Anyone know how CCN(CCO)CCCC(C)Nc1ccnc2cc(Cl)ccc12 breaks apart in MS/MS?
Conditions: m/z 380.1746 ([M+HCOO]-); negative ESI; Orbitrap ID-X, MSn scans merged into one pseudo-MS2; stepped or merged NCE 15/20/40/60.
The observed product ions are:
#mz | Rel. Int. (%) | Ion
44.9977 | 30 | 
162.0111 | 3 | C9H5ClN-
177.0220 | 100 | C9H6ClN2-
203.0376 | 8 | C11H8ClN2-
245.0842 | 3 | C14H14ClN2-
334.1679 | 88 | C18H25ClN3O-
